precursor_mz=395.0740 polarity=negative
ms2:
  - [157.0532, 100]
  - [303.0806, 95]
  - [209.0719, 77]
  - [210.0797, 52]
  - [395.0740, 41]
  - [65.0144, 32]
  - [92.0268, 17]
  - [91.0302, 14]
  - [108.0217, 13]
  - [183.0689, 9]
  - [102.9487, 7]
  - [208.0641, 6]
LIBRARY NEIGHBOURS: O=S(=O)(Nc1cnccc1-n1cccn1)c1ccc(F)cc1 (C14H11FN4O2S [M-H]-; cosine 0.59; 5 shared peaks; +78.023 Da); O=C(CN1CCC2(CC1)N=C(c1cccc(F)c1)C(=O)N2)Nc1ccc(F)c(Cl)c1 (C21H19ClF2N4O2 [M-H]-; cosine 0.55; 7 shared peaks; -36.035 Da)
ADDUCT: [M-H]-
FORMULA: C17H20N2O5S2
SMILES: CCOc1ccc(S(=O)(=O)Nc2cccc(N3CCCS3(=O)=O)c2)cc1
INSTRUMENT: Orbitrap ID-X, MSn scans merged into one pseudo-MS2
COLLISION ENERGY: stepped or merged NCE 20/40/45/60
